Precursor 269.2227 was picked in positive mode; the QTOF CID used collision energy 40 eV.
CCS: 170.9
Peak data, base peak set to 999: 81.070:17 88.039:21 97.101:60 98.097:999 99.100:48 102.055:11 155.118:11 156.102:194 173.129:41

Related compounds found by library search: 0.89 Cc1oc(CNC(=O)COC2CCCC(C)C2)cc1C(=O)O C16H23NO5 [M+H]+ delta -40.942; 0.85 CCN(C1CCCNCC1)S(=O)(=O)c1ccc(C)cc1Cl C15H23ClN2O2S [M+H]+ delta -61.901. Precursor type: [M+H]+. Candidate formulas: C15H28N2O2 (+1.3 ppm), C8H25FN8O (+7.0 ppm). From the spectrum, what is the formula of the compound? C15H28N2O2. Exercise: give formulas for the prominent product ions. 156.102 C8H14NO2+, 98.097 C6H12N+, 97.101 C7H13+. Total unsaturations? 3. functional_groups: amide, primary amine, piperidine. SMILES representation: CC1CC(N)CCN1C(=O)COC1CCCC(C)C1.
